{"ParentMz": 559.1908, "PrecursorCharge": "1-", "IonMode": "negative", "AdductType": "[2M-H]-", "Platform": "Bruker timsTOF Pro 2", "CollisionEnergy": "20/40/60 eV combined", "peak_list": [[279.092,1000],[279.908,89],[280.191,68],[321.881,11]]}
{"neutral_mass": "280.0994", "formula": "C12H16N4O2S"}
